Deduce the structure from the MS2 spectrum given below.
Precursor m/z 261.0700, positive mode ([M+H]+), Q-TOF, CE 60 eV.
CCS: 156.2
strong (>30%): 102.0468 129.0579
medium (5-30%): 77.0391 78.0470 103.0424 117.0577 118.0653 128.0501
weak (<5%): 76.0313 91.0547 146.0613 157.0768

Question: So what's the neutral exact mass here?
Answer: 260.0619
Question: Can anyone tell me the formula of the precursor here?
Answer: C13H13N2O2S+
Question: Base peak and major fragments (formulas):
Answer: 129.0579 C9H7N+; 128.0501 C9H6N+; 77.0391 C6H5+
Question: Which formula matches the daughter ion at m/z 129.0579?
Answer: C9H7N+
Question: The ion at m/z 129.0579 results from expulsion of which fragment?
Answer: C4H6NO2S
Question: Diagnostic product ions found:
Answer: 77.0391 = phenyl
Question: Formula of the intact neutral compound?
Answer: C13H12N2O2S
Question: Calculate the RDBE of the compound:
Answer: 9
Question: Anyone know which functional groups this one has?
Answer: sulfonamide; benzene ring; pyridine; alkyne
Question: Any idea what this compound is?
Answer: N-methyl-N-(prop-2-yn-1-yl)isoquinoline-5-sulfonamide
Question: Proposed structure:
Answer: O=S(=O)(c1cccc2cnccc12)N(C)CC#C
